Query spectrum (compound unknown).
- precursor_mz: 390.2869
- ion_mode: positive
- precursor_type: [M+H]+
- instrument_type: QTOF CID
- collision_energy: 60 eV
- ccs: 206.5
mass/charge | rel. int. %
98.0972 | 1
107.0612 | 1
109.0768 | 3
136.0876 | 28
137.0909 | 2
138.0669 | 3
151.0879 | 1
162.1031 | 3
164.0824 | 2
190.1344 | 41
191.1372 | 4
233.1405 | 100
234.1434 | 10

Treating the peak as [M+H]+ leaves a neutral of 390.2869 - 1.0073 = 389.2796 Da.
Searched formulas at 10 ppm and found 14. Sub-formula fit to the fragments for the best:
C21H35N5O2 +1.4 ppm, 95%
C18H36FN5O3 -1.5 ppm, 94%
C19H40N3O3P -2.8 ppm, 56%
C16H36ClN9 +3.6 ppm, 55%
C19H34F3N5 +7.7 ppm, 71%
Assigned: C21H35N5O2; ppm error +1.4; rings + double bonds 7.
Annotated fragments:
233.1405 C12H17N4O+, loss of C9H19NO
190.1344 C11H16N3+, loss of C10H20N2O2
138.0669 C6H8N3O+, loss of C15H28N2O
136.0876 C7H10N3+, loss of C14H26N2O2
Fragments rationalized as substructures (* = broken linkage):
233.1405 *C(=O)NC1CCN(c2cc(C)nc(C)n2)CC1
190.1344 *C1CCN(c2cc(C)nc(C)n2)CC1
The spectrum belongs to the C21H35N5O2 compound CCCOC1CCCN(C(=O)NC2CCN(c3cc(C)nc(C)n3)CC2)CC1.
Stereo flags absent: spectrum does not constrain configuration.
